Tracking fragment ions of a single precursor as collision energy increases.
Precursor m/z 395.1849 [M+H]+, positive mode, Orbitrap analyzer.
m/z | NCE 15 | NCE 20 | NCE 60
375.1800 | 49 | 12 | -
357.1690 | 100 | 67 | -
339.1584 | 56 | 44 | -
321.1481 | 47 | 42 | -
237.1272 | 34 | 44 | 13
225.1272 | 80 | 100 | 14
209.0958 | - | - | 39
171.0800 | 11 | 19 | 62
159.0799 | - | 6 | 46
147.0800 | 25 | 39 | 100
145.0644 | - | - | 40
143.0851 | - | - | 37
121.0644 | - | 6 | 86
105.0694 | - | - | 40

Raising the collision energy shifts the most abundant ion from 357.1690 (C21H25O5+) to 147.0800 (C10H11O+).
1. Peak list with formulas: 375.1800 C21H27O6+, 357.1690 C21H25O5+, 339.1584 C21H23O4+, 321.1481 C21H21O3+, 237.1272 C17H17O+, 225.1272 C16H17O+, 209.0958 C15H13O+, 171.0800 C12H11O+
2. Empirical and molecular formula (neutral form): C21H27FO6
3. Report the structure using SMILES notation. C12=CC(=O)C=CC1(C)C1(F)C(O)CC3(C)C(CC(O)C3(O)C(=O)CO)C1CC2
4. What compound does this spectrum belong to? triamcinolone
